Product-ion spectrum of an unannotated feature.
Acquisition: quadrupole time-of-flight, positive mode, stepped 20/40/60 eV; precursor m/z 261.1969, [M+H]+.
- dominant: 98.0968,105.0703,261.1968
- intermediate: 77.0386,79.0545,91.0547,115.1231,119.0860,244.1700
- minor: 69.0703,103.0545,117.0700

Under [M+H]+, neutral M equals 261.1969 - 1.0073 = 260.1896 Da.
How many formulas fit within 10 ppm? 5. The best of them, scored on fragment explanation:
C13H25FN2O2 -1.5 ppm, 54%
C16H24N2O +2.9 ppm, 100%
C14H29O2P -3.4 ppm, 2%
C9H21FN8 +8.8 ppm, 56%
Going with C16H24N2O here - most fragments fit it, +2.9 ppm off, RDBE 6.
Product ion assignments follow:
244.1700 C16H22NO+, loss of ammonia (H3N)
119.0860 C9H11+, loss of C7H14N2O
115.1231 C6H15N2+, loss of C10H10O
105.0703 C8H9+, loss of C8H16N2O
98.0968 C6H12N+, loss of C10H13NO
Cleavage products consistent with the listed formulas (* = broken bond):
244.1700 *CCC(C)C(C*)NC(=O)CCc1ccccc1C
119.0860 *CCc1ccccc1C
115.1231 *NC1CNCCC1C
105.0703 *Cc1ccccc1C
Result: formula C16H24N2O, SMILES N(C(=O)CCc1ccccc1C)C1CNCCC1C
